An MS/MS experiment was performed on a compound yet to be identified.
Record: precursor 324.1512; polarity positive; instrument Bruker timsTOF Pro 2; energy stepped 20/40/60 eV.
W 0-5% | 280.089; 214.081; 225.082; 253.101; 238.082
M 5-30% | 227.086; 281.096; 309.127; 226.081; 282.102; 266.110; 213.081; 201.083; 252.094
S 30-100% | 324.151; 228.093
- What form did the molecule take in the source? [M+H]+
- Neutral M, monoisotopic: 323.1434
- Elemental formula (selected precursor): C19H19FN3O+
- Propose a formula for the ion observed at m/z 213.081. C13H10FN2+
- Neutral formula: C19H18FN3O
- Annotation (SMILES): CC(C)C#CC(=O)N1CCc2nnc(-c3ccc(F)cc3)cc2C1
